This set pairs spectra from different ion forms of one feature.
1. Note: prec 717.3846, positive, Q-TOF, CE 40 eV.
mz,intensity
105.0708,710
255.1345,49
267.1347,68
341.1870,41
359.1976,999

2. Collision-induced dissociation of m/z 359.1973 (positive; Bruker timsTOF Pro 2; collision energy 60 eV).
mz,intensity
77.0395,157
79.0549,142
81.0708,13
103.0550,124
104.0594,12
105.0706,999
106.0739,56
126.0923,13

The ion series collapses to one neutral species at 358.1887 from 717.3846 as [2M+H]+, 358.1900 from 359.1973 as [M+H]+.
What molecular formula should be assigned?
C20H26N2O4
Formula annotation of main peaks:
from the [2M+H]+ precursor, 359.1976 C20H27N2O4+; 341.1870 C20H25N2O3+; 267.1347 C13H19N2O4+; 255.1345 C12H19N2O4+; 105.0708 C8H9+
Annotated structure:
Cc1ccc(CN2CC(C(=O)NC3CCC(C(=O)O)CC3)CC2=O)cc1
